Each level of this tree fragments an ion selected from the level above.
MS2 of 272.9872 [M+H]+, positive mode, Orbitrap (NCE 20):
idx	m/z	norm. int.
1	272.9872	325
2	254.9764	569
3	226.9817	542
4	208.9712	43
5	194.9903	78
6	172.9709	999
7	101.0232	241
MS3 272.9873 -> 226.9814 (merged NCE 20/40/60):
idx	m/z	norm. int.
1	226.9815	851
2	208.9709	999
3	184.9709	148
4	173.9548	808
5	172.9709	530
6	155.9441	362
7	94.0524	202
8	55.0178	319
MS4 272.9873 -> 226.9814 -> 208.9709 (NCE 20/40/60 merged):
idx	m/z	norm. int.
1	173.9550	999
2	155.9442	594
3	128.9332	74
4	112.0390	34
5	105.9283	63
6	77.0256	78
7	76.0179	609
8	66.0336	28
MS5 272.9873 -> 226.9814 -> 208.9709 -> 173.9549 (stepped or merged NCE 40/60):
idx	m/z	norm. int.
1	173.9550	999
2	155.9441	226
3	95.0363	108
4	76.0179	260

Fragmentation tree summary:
C9H10BrN2O3+ -(CH2O2)-> C8H8BrN2O+ -(H2O)-> C8H6BrN2+
{"formula": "C9H9BrN2O3", "class": "Organic nitrogen compounds > Organonitrogen compounds > N-arylamides", "smiles": "O=C(O)CCC(=O)Nc1ccc(Br)cn1", "name": "Bikinin"}
